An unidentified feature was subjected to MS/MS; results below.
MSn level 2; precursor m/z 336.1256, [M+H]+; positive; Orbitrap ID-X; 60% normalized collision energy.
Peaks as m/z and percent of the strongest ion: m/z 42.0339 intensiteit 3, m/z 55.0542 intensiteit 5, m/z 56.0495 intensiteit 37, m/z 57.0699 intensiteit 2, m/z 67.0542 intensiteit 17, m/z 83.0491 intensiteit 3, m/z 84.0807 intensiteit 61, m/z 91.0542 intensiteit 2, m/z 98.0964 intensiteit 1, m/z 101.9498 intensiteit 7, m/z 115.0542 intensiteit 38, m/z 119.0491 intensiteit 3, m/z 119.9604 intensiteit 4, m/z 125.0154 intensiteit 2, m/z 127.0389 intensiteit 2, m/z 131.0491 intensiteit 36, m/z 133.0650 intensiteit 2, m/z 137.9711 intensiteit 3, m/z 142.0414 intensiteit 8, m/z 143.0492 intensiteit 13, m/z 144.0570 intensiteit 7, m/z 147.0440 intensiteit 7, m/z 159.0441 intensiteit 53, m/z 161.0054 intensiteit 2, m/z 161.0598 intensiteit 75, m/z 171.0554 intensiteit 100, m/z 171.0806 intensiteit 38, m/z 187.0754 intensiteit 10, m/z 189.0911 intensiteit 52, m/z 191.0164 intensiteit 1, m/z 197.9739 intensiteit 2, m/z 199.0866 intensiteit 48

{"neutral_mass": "335.1191", "precursor_ion": "C17H22NO4S+", "fragments": "171.0806 C12H11O+; 115.0542 C9H7+; 84.0807 C5H10N+; 67.0542 C5H7+; 56.0495 C3H6N+", "formula": "C17H21NO4S", "rdbe": "8", "groups": "sulfonamide; benzene ring", "smiles": "CCOc1ccc2cc(S(=O)(=O)NCC3CCCO3)ccc2c1"}
